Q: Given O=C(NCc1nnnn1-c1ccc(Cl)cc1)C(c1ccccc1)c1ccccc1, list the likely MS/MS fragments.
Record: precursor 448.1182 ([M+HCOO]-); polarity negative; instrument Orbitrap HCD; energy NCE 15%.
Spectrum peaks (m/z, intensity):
# +++ > 30 %
402.1116 [C22H17ClN5O-]
# ++ 5–30 %
359.0946, 167.0858 [C13H11-]
# + ≤ 5 %
151.0065
